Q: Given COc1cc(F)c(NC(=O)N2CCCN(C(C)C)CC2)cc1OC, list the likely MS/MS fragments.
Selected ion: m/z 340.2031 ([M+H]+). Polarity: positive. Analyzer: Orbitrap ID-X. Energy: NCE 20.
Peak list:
340.2031 3
176.1079 5
149.1080 9
147.0810 12
143.1545 100
137.1078 16
